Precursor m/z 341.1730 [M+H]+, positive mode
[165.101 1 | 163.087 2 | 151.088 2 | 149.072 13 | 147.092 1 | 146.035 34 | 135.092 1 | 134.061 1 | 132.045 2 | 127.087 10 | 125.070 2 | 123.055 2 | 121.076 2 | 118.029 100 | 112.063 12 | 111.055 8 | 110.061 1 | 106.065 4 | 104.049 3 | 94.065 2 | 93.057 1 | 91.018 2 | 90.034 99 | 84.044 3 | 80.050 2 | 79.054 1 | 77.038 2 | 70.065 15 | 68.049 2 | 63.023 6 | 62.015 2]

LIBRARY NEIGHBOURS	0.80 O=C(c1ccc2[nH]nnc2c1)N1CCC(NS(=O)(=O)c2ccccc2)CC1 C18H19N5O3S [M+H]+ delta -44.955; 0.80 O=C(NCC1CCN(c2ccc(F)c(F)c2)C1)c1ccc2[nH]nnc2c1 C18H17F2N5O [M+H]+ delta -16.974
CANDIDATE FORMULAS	C11H26Cl2N8 (-0.1 ppm), C22H25FS (-1.1 ppm), C9H22ClFN10O (+1.9 ppm), C17H20N6O2 (+2.8 ppm), C14H24N6O2S (-7.1 ppm); 49 CHNOPSFCl formulas within 10 ppm
FORMULA	C17H20N6O2
SMILES	COc1c(C2CCCN2C(=O)c2ccc3[nH]nnc3c2)c(C)nn1C
INSTRUMENT	Bruker timsTOF Pro 2
COLLISION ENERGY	60 eV
CCS	186.0
